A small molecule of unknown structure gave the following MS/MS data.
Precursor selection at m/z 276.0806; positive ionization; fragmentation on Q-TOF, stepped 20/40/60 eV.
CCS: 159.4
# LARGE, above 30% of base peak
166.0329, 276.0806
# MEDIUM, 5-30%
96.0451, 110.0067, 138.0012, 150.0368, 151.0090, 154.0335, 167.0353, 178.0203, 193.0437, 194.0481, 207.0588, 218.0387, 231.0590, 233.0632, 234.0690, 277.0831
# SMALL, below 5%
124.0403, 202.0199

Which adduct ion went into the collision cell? [M+H]+
Proposed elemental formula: C13H13N3O2S
Detected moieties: thiophene, pyrimidine
Propose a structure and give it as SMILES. CCc1cc2c(=O)[nH]c(Cc3cc(C)on3)nc2s1
What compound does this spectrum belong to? 6-ethyl-2-[(5-methyl-1,2-oxazol-3-yl)methyl]-3H,4H-thieno[2,3-d]pyrimidin-4-one
